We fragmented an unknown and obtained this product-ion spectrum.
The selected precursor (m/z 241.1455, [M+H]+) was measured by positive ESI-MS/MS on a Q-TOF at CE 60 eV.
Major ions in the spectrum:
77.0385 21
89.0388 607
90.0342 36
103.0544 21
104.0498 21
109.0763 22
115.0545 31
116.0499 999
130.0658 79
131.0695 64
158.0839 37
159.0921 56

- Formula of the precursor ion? C14H17N4+
- Which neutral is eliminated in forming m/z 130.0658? C5H9N3
- What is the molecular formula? C14H16N4
- Double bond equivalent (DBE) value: 9
- In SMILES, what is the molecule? Cc1cnn(CCNCc2ccccc2C#N)c1
